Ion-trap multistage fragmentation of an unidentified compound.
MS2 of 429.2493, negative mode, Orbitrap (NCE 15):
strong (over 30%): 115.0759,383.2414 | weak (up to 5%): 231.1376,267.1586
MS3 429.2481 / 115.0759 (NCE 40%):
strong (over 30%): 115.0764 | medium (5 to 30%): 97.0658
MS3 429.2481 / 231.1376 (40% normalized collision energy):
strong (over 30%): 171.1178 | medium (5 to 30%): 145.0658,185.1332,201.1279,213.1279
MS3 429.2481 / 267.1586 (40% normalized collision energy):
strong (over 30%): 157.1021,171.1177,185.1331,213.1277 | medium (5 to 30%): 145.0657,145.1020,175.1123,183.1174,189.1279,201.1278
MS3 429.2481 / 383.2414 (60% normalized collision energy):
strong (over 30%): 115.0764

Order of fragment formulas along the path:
C22H37O8-, minus C16H26O6 gives C6H11O2-
C22H37O8-, minus C7H18O6 gives C15H19O2-
C22H37O8-, minus C7H14O4 gives C15H23O4-
C22H37O8-, minus CH2O2 gives C21H35O6-
- How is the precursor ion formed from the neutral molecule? [M+HCOO]-
- What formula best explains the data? C21H36O6
- SMILES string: CCCCCC(=O)OC1C=C(CO)C(O)(CO)C2(C)C(O)CCC(C)(C)C12
- Chemical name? Nanangenine G
